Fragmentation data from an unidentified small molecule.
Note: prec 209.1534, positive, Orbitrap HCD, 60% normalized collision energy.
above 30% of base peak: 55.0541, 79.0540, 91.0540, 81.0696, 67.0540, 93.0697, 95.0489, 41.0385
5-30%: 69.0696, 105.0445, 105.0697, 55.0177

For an [M+H-H2O]+ ion, the uncharged species has mass 209.1534 + 17.0033 = 226.1567 Da.
Exactly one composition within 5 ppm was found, C13H22O3, at -0.9 ppm and RDBE 3.
Fragments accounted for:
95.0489 C6H7O+, loss of C7H14O
93.0697 C7H9+, loss of C6H12O2
91.0540 C7H7+, loss of C6H14O2
81.0696 C6H9+, loss of C7H12O2
79.0540 C6H7+, loss of C7H14O2
69.0696 C5H9+, loss of C8H12O2
67.0540 C5H7+, loss of C8H14O2
55.0541 C4H7+, loss of C9H14O2
41.0385 C3H5+, loss of C10H16O2
Predicted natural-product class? Polyketides / Miscellaneous polyketides
Genus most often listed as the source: Streptomyces
Conclusion: (2S)-2-(6-hydroxy-6-methyloctyl)-2H-furan-5-one, C13H22O3, CCC(C)(O)CCCCCC1C=CC(=O)O1.
